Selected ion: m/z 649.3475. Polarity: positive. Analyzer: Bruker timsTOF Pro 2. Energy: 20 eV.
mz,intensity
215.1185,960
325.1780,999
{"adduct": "[2M+H]+", "formula": "C17H20N6O", "fragments": "325.1780 C17H21N6O+, 215.1185 C13H15N2O+", "smiles": "CC(c1nnnn1C1CC1)N1CCOC(c2cccc(C#N)c2)C1"}
